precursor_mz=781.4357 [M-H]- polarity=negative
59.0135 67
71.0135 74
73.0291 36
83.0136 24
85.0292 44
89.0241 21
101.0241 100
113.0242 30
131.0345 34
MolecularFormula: C41H66O14. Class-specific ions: 113.0242 = hexuronic-acid or hexose ring fragment; 59.0135 = acetate or sugar cross-ring ion. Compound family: Steroidal glycosides. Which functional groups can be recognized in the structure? carboxylic acid; alcohol; glycoside; steroid-type tetracycle. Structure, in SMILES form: CC(=CCCC(C)C1CC(O)C2(C)C3CCC4C(C)(C)C(OC5OCC(O)C(O)C5OC5OC(CO)C(O)C(O)C5O)CCC45CC35CC(O)C12C)C(=O)O. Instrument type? Orbitrap ID-X. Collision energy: NCE 45.
